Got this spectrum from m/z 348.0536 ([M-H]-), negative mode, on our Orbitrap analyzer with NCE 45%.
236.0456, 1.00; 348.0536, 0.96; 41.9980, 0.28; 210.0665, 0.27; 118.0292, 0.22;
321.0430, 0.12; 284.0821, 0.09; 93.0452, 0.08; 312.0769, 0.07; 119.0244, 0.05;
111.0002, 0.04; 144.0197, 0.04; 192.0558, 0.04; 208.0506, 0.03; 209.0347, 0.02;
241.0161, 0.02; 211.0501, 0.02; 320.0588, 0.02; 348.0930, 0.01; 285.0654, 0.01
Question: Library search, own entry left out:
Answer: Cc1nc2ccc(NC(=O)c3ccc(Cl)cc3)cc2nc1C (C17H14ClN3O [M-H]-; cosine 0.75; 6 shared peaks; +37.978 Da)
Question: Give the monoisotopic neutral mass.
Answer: 349.0618
Question: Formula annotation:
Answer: C19H12ClN3O2
Question: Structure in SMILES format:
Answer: O=C(Nc1cncc(-c2nc3ccccc3o2)c1)c1cccc(Cl)c1
